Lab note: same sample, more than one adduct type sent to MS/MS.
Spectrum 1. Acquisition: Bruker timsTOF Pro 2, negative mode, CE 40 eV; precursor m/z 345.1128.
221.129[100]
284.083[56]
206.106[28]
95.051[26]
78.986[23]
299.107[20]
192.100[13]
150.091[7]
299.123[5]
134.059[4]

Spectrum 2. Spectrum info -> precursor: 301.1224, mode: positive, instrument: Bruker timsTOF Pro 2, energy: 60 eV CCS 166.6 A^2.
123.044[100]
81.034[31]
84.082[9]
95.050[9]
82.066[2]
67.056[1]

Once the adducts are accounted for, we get 300.1146 from 345.1128 as [M+HCOO]-; 300.1151 from 301.1224 as [M+H]+.
Assigned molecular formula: C13H20N2O4S. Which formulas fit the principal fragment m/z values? from the [M+HCOO]- precursor, 299.107 C13H19N2O4S-, 284.083 C12H16N2O4S-, 221.129 C12H17N2O2-, 95.051 C6H7O-, 78.986 CH3O2S-. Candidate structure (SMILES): Cc1cc(C(=O)NC2CCN(S(C)(=O)=O)CC2)c(C)o1.
